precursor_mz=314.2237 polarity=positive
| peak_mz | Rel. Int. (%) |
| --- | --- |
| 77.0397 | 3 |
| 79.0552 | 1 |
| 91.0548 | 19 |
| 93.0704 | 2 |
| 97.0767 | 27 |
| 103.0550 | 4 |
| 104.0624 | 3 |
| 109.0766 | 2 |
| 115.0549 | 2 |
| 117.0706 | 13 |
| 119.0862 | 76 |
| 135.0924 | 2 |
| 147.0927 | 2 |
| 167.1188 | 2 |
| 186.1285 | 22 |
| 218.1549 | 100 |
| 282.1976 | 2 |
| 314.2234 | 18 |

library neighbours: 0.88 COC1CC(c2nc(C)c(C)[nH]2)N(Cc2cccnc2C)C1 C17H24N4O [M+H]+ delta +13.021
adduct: [M+H]+
formula: C19H27N3O
fragments: 218.1549 C14H20NO+, 186.1285 C13H16N+, 119.0862 C9H11+, 117.0706 C9H9+, 104.0624 C8H8+, 103.0550 C8H7+, 97.0767 C5H9N2+, 91.0548 C7H7+
rdbe: 8
groups: methoxy, tertiary amine, benzene ring, pyrrolidine, imidazole
smiles: COC1CC(c2nc(C)c(C)[nH]2)N(CCc2cccc(C)c2)C1
instrument: Bruker timsTOF Pro 2
collision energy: stepped 20/40/60 eV
ccs: 175.0
